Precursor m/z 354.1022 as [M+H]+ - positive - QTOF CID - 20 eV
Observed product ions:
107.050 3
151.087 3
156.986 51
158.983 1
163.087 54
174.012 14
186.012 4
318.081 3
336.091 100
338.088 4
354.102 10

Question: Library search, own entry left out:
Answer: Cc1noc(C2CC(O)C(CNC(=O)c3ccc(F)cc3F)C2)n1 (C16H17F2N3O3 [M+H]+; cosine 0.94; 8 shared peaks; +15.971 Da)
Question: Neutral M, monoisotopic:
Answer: 353.0942
Question: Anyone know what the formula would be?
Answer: C16H17ClFN3O3
Question: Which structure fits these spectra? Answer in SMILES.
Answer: Cc1noc(C2CC(O)C(CNC(=O)c3cc(F)ccc3Cl)C2)n1
Question: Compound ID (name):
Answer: 2-chloro-5-fluoro-N-{[(1R,2R,4S)-2-hydroxy-4-(3-methyl-1,2,4-oxadiazol-5-yl)cyclopentyl]methyl}benzamide
